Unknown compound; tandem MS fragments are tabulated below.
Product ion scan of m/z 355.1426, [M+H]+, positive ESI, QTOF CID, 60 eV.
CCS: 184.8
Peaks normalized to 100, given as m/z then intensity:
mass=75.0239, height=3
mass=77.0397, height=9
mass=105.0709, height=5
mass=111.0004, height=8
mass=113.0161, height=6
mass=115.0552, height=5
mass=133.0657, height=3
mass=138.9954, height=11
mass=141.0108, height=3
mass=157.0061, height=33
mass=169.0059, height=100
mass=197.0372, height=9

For [M+H]+ the neutral molecule weighs 355.1426 - 1.0073 = 354.1353.
Of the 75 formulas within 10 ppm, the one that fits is C17H23ClN2O4 (+1.9 ppm, RDBE 7).
Can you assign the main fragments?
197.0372 C10H10ClO2+, loss of C7H14N2O2
169.0059 C8H6ClO2+, loss of C9H18N2O2
157.0061 C7H6ClO2+, loss of C10H18N2O2
138.9954 C7H4ClO+, loss of C10H20N2O3
113.0161 C6H6Cl+, loss of C11H18N2O4
111.0004 C6H4Cl+, loss of C11H20N2O4
77.0397 C6H5+, loss of C11H19ClN2O4; phenyl
In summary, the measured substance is NC(=O)CC1(O)CCCN(Cc2cc(Cl)c3c(c2)OCCCO3)C1, of composition C17H23ClN2O4.
